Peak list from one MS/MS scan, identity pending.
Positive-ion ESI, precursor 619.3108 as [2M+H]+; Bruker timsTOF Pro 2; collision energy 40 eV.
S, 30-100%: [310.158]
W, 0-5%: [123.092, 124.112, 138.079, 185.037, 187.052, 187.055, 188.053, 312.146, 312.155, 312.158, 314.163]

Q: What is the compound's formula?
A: C15H23N3O2S
Q: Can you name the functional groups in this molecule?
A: sulfonamide, pyridine, pyrrolidine
Q: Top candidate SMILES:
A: C1CC(C2CCC2)N(S(=O)(=O)c2ccc(N(C)C)nc2)C1
